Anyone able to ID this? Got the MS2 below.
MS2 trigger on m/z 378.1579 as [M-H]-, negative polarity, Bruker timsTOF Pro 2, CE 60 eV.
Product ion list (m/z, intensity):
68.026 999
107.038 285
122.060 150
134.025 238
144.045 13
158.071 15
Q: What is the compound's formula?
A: C20H21N5O3
Q: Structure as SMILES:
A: COc1cccc(NC(=O)CN(C)C(=O)c2ccc(Cn3cncn3)cc2)c1
Q: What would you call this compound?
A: N-(3-methoxyphenyl)-2-(N-methyl-1-{4-[(1H-1,2,4-triazol-1-yl)methyl]phenyl}formamido)acetamide
